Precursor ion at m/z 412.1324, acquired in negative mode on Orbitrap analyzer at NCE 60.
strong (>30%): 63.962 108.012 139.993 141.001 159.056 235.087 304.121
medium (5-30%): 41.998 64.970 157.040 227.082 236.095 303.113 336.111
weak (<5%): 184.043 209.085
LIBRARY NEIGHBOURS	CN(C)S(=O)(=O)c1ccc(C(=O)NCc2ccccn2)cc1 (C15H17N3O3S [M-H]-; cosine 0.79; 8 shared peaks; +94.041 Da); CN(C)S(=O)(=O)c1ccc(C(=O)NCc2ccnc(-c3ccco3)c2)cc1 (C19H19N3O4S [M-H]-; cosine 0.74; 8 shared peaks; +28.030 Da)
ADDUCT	[M-H]-
NEUTRAL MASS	413.1409
CANDIDATE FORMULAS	C15H26Cl2FN5O3 (0.0 ppm), C10H24F4N7O2PS (+2.6 ppm), C21H23N3O4S (-3.0 ppm), C17H26ClF2NO6 (-4.8 ppm); 86 CHNOPSFCl formulas within 5 ppm
FORMULA	C21H23N3O4S
FRAGMENTS	304.121 C19H16N2O2-, 235.087 C15H11N2O-, 159.056 C9H7N2O-, 141.001 C6H5O2S-, 108.012 C2H6NO2S-
DIAGNOSTIC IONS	41.998 = cyanate
RDBE	12
SMILES	CN(C)S(=O)(=O)c1ccc(C(=O)Nc2ccc3c(c2)N(C(=O)C2CC2)CC3)cc1
